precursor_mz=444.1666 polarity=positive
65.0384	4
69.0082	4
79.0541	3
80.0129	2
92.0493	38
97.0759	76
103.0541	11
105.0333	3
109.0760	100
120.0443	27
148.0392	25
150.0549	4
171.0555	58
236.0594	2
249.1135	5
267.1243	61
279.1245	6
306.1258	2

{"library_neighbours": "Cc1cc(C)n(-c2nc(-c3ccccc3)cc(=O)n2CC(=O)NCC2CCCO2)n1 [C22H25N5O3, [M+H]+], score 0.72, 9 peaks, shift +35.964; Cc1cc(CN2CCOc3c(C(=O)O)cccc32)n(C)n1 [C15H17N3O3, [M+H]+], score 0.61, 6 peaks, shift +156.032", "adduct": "[M+H]+", "neutral_mass": "443.1594", "formula": "C24H21N5O4", "fragments": "267.1243 C15H15N4O+; 171.0555 C10H7N2O+; 97.0759 C5H9N2+", "smiles": "Cc1cc(C)n(-c2nc(-c3ccccc3)cc(=O)n2CC(=O)Nc2ccc3c(c2)OCO3)n1", "instrument": "Orbitrap ID-X", "collision_energy": "NCE 60"}
